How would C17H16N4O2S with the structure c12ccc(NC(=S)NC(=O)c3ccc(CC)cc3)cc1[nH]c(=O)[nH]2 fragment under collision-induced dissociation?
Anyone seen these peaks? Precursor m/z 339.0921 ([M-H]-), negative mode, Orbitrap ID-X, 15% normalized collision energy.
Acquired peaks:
57.975 | 0.029
148.076 | 0.033
173.046 | 0.083
190.007 | 1.000
280.108 | 0.030
305.103 | 0.564
339.091 | 0.040
